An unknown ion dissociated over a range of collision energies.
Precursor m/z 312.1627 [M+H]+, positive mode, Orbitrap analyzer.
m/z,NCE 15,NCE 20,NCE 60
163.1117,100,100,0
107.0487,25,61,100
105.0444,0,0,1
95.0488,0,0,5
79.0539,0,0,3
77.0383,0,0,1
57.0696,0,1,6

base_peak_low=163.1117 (C11H15O+); base_peak_high=107.0487 (C7H7O+)
Formula	C16H25NO3S
Smiles	CCCCOc1ccc(CNC2(C)CCS(=O)(=O)C2)cc1
Name	3-{[(4-butoxyphenyl)methyl]amino}-3-methyl-1lambda6-thiolane-1,1-dione
